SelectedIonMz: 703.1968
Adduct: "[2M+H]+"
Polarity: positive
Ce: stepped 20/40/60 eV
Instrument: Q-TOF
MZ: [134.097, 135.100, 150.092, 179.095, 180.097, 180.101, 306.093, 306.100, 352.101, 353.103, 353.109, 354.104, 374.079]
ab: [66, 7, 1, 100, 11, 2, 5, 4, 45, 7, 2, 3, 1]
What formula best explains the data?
C17H18FNO4S
Predicted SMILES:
Cc1c(F)cccc1S(=O)(=O)Nc1ccc(C(C)(C)C(=O)O)cc1
